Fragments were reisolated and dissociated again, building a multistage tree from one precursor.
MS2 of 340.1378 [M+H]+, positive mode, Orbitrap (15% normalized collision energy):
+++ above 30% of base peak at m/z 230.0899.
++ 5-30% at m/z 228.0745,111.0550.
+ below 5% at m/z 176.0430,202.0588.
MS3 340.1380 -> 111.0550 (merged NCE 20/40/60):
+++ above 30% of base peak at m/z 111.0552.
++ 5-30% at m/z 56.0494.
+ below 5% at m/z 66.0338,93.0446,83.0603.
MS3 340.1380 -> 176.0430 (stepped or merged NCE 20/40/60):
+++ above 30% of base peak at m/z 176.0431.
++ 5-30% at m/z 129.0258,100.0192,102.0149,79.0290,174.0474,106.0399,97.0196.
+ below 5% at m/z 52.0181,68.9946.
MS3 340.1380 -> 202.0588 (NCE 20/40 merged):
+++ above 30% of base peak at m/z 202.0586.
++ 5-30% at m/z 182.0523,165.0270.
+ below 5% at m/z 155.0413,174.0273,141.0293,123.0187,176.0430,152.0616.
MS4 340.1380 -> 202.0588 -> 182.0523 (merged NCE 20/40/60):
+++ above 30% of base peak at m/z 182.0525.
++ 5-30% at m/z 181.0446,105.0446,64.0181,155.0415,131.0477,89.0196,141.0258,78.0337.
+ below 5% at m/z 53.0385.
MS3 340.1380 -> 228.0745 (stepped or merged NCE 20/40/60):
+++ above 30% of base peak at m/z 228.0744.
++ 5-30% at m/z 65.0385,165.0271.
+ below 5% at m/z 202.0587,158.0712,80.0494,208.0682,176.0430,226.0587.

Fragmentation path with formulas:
C15H17F3N5O+ -(C10H10F3N3)-> C5H7N2O+
C15H17F3N5O+ -(C9H12N2O)-> C6H5F3N3+
C15H17F3N5O+ -(C7H10N2O)-> C8H7F3N3+ -(FH)-> C8H6F2N3+
C15H17F3N5O+ -(C5H8N2O)-> C10H9F3N3+
{"formula": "C15H16F3N5O", "smiles": "Cc1cnc(OC2CCN(c3nccc(C(F)(F)F)n3)CC2)nc1"}
